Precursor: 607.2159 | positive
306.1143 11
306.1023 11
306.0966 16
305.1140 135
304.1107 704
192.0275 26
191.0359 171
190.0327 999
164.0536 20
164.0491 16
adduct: [2M+H]+
formula: C15H17N3O2S
smiles: N(CC1CCC(=O)N1)C(=O)c1sc2nccc(C)c2c1C
name: 3,4-dimethyl-N-{[(2R)-5-oxopyrrolidin-2-yl]methyl}thieno[2,3-b]pyridine-2-carboxamide
instrument: Bruker timsTOF Pro 2
collision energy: 40 eV
ccs: 222.8
